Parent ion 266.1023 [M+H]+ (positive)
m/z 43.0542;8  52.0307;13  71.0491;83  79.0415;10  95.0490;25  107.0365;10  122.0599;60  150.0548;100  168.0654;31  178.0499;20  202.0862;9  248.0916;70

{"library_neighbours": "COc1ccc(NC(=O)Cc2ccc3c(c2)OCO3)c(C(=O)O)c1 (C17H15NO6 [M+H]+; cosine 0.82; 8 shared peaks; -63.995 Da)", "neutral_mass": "265.0950", "candidate_formulas": "C13H15NO5 (0.0 ppm), C8H16ClN5O3 (+3.2 ppm), C8H15F4NO4 (+4.9 ppm); 8 CHNOPSFCl formulas within 5 ppm", "formula": "C13H15NO5", "fragments": "248.0916 C13H14NO4+; 178.0499 C9H8NO3+; 168.0654 C8H10NO3+; 150.0548 C8H8NO2+; 122.0599 C7H8NO+; 95.0490 C6H7O+; 71.0491 C4H7O+; 52.0307 C4H4+", "groups": "carboxylic acid; amide; methoxy; benzene ring", "smiles": "COc1ccc(NC(=O)C2CCCO2)c(C(=O)O)c1", "name": "5-methoxy-2-[(2S)-oxolane-2-amido]benzoic acid", "instrument": "Orbitrap ID-X, MSn scans merged into one pseudo-MS2", "collision_energy": "merged NCE 15/20/40/60"}
